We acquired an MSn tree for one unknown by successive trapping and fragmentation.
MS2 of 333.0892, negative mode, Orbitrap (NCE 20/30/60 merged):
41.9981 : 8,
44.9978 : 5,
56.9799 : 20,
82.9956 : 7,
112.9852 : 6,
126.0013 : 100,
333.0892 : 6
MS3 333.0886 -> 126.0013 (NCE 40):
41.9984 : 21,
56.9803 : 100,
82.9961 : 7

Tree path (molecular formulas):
C14H16F3N2O2S- -(C9H12F3NO)-> C5H4NOS-
ADDUCT: [M-H]-
FORMULA: C14H17F3N2O2S
SMILES: NC(=O)c1ccc(C(=O)NCC2CCC(C(F)(F)F)CC2)s1
